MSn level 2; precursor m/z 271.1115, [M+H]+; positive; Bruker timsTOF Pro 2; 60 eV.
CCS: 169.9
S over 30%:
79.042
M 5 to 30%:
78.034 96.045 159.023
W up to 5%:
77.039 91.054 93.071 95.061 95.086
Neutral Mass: 270.1038
Precursor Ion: C12H19N2O3S+
Fragments: 159.023 C5H7N2O2S+; 91.054 C7H7+; 79.042 C5H5N+; 78.034 C5H4N+; 77.039 C6H5+
Formula: C12H18N2O3S
Rdbe: 5
Groups: alcohol; sulfonamide; pyridine
Smiles: O=S(=O)(NC1CCC(CO)CC1)c1cccnc1
